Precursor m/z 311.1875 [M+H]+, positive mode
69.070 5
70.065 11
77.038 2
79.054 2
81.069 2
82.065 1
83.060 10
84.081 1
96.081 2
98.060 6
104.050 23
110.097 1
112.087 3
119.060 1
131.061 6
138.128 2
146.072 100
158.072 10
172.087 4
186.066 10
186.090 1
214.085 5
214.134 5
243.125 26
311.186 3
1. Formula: C18H22N4O
2. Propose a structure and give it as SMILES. CC(C1CC1)N(C(=O)Cn1cnc(-c2ccccc2)n1)C1CC1
3. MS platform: Bruker timsTOF Pro 2
4. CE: 40 eV
5. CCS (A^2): 182.0
